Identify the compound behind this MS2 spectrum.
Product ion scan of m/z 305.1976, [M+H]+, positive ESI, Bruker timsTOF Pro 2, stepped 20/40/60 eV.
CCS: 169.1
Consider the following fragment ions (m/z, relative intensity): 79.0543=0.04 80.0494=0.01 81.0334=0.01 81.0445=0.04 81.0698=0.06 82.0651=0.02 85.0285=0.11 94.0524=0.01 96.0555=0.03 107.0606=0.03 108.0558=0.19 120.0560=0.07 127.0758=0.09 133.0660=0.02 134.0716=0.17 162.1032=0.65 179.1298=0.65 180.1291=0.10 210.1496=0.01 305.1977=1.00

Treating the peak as [M+H]+ leaves a neutral of 305.1976 - 1.0073 = 304.1903 Da.
Only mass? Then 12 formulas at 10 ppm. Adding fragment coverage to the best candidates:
C16H24N4O2 +1.3 ppm, 96%
C14H29N2O3P -4.1 ppm, 98%
C15H29ClN2O2 -4.7 ppm, 88%
Parsimony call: C16H24N4O2 (+1.3 ppm, RDBE 7) beats C14H29N2O3P, which covers the fragments equally but needs more heteroatom kinds.
Key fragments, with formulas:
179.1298 C9H15N4+, loss of C7H10O2
162.1032 C9H12N3+, loss of C7H13NO2
134.0716 C7H8N3+, loss of C9H17NO2
108.0558 C5H6N3+, loss of C11H19NO2
85.0285 C4H5O2+, loss of C12H20N4
Substructures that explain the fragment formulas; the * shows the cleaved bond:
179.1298 *NC1CCCN(c2cccnn2)C1
162.1032 *C1CCCN(c2cccnn2)C1
On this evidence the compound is 3-(oxolan-2-yl)-N-[1-(pyridazin-3-yl)piperidin-3-yl]propanamide (C16H24N4O2), SMILES O=C(CCC1CCCO1)NC1CCCN(c2cccnn2)C1.
